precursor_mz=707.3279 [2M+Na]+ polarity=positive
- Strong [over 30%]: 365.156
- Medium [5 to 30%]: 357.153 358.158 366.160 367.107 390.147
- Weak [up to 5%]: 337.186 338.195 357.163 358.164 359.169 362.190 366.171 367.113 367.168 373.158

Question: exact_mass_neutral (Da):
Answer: 342.1692
Question: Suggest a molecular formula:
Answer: C18H22N4O3
Question: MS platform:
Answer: Bruker timsTOF Pro 2
Question: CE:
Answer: 20 eV
Question: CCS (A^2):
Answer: 261.5
